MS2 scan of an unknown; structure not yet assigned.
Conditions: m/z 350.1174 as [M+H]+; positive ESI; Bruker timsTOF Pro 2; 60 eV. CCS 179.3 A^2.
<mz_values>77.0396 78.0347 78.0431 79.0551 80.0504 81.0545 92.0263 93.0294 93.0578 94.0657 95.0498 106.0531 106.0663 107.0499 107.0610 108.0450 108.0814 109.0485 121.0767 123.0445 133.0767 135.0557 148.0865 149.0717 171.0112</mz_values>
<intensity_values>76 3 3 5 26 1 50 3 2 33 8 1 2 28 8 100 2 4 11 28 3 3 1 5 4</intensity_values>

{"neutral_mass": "349.1096", "precursor_ion": "C16H20N3O4S+", "fragments": "121.0767 C7H9N2+, 108.0450 C6H6NO+, 107.0499 C7H7O+, 80.0504 C5H6N+, 77.0396 C6H5+", "diagnostic_ions": "77.0396 = phenyl", "formula": "C16H19N3O4S", "rdbe": "9", "groups": "amide; methoxy; sulfonamide; benzene ring", "smiles": "O(C)c1ccc(S(=O)(=O)N2CC(NC(=O)c3cccn3C)C2)cc1"}
